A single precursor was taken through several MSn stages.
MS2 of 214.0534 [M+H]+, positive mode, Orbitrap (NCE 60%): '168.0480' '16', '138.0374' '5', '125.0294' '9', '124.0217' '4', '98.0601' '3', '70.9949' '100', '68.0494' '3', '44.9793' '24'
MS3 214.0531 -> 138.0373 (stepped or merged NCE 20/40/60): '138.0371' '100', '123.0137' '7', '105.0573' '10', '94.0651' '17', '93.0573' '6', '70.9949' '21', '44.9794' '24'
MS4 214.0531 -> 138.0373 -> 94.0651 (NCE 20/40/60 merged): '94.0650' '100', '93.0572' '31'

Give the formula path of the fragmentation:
C9H12NO3S+ -(C2H4O3)-> C7H8NS+ -(CS)-> C6H8N+
{"formula": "C9H11NO3S", "smiles": "O=C(O)Cc1csc(C2CCOC2)n1"}
